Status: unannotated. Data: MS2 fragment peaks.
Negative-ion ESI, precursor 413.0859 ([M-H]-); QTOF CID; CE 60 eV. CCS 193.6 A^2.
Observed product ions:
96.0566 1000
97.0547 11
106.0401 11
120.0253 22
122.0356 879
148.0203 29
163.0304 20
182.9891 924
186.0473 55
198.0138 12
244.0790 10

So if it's [M-H]-, the molecule itself is 413.0859 + 1.0073 = 414.0932 Da.
Entry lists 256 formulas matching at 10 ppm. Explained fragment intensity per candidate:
C18H18N6O2S2 -0.2 ppm, 100%
C17H20ClFN4O3S +0.7 ppm, 100%
C16H12F2N10S -0.8 ppm, 100%
C14H15FN6O8 -0.9 ppm, 100%
C10H11F5N10O3 -1.0 ppm, 100%
C17H20ClFN4O3S and C18H18N6O2S2 explain the fragments about equally well. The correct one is C17H20ClFN4O3S (+0.7 ppm, RDBE 9).
Which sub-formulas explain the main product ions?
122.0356 C5H4N3O-, loss of C12H15ClFNO2S
96.0566 C4H6N3-, loss of C13H13ClFNO3S
Conclusion: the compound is Cc1cc(NC(=O)CN(C)c2ccc(F)c(Cl)c2)n(C2CCS(=O)(=O)C2)n1, formula C17H20ClFN4O3S.
